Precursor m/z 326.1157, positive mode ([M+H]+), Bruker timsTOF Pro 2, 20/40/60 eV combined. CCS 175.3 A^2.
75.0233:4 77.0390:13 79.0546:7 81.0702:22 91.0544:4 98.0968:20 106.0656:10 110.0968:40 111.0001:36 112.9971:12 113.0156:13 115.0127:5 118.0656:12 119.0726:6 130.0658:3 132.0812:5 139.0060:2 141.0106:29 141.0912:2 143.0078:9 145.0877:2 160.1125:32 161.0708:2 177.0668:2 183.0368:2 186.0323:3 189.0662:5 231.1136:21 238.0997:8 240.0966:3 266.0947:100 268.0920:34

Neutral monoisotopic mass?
325.1081
Possible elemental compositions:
C16H20ClNO4 (+1.0 ppm), C14H16F5NO2 (-5.2 ppm), C22H15NO2 (-5.7 ppm), C14H17ClFN5O (-6.6 ppm); 56 CHNOPSFCl formulas within 10 ppm
Anyone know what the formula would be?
C16H20ClNO4
Diagnostic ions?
77.0390 = phenyl
Propose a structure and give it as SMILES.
COC(=O)C1(NC(=O)COc2ccc(Cl)cc2)CCCCC1
